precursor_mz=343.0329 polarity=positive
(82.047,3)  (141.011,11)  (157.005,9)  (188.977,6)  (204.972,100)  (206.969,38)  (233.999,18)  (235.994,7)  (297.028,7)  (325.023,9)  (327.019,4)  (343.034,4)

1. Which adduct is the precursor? [M+H]+
2. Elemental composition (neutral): C11H13ClF2N2O4S
3. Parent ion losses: H2O (water) to 325.023
4. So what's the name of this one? 2-(3-chloro-4-methoxybenzenesulfonamido)-N-(2,2-difluoroethyl)acetamide
5. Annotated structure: COc1ccc(S(=O)(=O)NCC(=O)NCC(F)F)cc1Cl
6. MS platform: Bruker timsTOF Pro 2
7. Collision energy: 20 eV
8. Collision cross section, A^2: 176.1
